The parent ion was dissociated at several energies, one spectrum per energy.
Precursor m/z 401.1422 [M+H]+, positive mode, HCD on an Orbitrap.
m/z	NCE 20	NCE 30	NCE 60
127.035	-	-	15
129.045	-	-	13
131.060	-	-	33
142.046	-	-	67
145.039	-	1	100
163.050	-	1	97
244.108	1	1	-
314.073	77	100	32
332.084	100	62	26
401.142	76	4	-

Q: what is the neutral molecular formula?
C20H18F2N4O3
Structure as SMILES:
O=C(Cn1nc(C(=O)N2CCOCC2)c2ccccc21)Nc1ccc(F)cc1F
Record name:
N-(2,4-DIFLUOROPHENYL)-2-[3-(MORPHOLINE-4-CARBONYL)-1H-INDAZOL-1-YL]ACETAMIDE
